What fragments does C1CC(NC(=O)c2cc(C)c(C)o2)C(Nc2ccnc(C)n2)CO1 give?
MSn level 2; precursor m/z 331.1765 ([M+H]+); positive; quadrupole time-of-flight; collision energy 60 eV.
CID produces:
#	Ion m/z	rel. int. [%]	Annotation
1	81.045	3	C4H5N2+
2	83.050	4	C5H7O+
3	93.045	8	C5H5N2+
4	94.053	4	C5H6N2+
5	94.065	3	C6H8N+
6	95.061	12	C5H7N2+
7	109.077	6
8	110.072	28	C5H8N3+
9	122.072	15	C6H8N3+
10	123.045	100	C7H7O2+
11	134.072	3	C7H8N3+
12	136.088	15	C7H10N3+
13	162.104	5	C9H12N3+
14	164.083	5	C8H10N3O+
